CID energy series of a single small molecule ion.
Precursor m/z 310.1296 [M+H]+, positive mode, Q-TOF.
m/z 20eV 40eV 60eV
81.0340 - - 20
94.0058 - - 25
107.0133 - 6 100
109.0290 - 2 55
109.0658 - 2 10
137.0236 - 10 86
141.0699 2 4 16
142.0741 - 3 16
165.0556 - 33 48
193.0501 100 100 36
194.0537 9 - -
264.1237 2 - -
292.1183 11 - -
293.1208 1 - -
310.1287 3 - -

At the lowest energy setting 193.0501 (C10H9O4+) is the base peak; at the highest, 107.0133 (C6H3O2+) is.
fragments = 292.1183 C15H18NO5+, 193.0501 C10H9O4+, 165.0556 C9H9O3+, 137.0236 C7H5O3+, 109.0658 C7H9O+, 109.0290 C6H5O2+, 107.0133 C6H3O2+, 81.0340 C5H5O+
formula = C15H19NO6
smiles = COc1cc(C(=O)NCC(C)(C)C(=O)O)cc2c1OCCO2
